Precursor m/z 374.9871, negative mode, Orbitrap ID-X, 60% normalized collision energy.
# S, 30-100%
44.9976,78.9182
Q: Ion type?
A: [M+HCOO]-
Q: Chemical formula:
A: C16H11BrO3
Q: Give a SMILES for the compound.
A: Cc1oc2ccc(O)cc2c1C(=O)c1ccc(Br)cc1
